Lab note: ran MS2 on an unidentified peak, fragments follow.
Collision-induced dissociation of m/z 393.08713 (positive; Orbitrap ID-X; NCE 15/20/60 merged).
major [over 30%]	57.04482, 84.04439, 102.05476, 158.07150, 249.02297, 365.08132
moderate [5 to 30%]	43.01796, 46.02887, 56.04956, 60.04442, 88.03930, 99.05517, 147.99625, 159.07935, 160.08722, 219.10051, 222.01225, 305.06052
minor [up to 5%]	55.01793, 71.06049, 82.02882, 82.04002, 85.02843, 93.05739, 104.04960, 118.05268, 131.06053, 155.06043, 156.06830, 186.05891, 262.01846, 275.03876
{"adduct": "[M+H]+", "neutral_mass": "392.0800", "fragments": "102.05476 C4H8NO2+; 88.03930 C3H6NO2+; 84.04439 C4H6NO+; 56.04956 C3H6N+; 43.01796 C2H3O+", "formula": "C16H14ClFN6O3", "groups": "carboxylic acid; primary amine; benzene ring; pyridine; aryl fluoride; aryl chloride", "smiles": "NC(CC(=O)O)Cn1nnc(-c2ccc(Oc3ncc(Cl)cc3F)cc2)n1"}
